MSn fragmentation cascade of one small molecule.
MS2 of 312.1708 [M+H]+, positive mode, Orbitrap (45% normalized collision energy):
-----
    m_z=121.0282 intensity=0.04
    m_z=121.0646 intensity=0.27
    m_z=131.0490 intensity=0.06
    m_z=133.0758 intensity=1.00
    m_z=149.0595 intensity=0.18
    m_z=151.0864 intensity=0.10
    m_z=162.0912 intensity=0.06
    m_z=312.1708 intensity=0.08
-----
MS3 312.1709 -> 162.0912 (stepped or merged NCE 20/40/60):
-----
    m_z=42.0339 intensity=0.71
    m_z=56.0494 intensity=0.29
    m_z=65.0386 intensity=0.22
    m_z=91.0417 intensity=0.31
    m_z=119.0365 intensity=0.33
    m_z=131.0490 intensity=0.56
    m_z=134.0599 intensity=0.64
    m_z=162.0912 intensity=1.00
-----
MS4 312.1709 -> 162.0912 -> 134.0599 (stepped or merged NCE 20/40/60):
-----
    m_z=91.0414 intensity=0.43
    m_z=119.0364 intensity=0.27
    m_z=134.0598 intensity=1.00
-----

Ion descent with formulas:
C18H22N3O2+ -(C8H10N2O)-> C10H12NO+ -(C2H4)-> C8H8NO+
Formula: C18H21N3O2
Smiles: c1ccc(N2CC(N(C)C(=O)c3ccccc3OCC)C2)nc1
